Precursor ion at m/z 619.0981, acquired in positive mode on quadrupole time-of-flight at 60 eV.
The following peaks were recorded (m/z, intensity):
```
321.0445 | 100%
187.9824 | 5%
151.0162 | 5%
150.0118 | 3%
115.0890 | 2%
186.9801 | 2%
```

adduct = [2M+Na]+
formula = C13H15ClN2O2S
smiles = O=C1CN(C(=O)C2CC2c2ccc(Cl)s2)CCCN1
name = 4-[(1R,2R)-2-(5-chlorothiophen-2-yl)cyclopropanecarbonyl]-1,4-diazepan-2-one
